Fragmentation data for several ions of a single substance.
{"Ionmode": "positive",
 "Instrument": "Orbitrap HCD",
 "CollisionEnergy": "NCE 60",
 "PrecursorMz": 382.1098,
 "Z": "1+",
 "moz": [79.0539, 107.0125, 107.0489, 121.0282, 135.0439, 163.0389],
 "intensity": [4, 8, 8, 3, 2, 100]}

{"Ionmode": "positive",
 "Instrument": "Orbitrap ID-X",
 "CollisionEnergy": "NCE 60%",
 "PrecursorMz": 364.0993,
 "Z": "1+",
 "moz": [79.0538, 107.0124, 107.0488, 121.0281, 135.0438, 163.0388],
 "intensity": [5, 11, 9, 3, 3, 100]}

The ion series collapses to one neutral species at 381.1025 from 382.1098 as [M+H]+; 381.1026 from 364.0993 as [M+H-H2O]+.
FORMULA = C21H19NO4S
FRAGMENTS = from the [M+H-H2O]+ precursor, 163.0388 C9H7O3+; 121.0281 C7H5O2+; 107.0488 C7H7O+; 107.0124 C6H3O2+; 79.0538 C6H7+
SMILES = O=C(NCC(O)c1ccc(-c2cccs2)cc1)c1cccc2c1OCCO2
